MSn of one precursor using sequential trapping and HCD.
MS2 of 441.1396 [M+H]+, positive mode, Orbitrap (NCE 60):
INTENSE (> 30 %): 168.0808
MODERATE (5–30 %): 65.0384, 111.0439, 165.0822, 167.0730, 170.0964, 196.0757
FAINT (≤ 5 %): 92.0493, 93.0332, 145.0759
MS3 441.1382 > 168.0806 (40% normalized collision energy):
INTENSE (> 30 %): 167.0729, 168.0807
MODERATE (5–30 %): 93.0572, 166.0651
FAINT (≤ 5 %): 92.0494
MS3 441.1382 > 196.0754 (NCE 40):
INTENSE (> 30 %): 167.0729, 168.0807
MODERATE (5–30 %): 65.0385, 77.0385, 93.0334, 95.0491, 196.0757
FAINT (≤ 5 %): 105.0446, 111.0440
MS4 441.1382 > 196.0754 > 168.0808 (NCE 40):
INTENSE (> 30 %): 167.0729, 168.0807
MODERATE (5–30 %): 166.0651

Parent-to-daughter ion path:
C22H22FN4O3S+ -(C10H12FN3O3S)-> C12H10N+
C22H22FN4O3S+ -(C9H12FN3O2S)-> C13H10NO+ -(CO)-> C12H10N+
Formula	C22H21FN4O3S
Smiles	CN1c2ccc(F)cc2N(CCNC(=O)N(c2ccccc2)c2ccccc2)S1(=O)=O
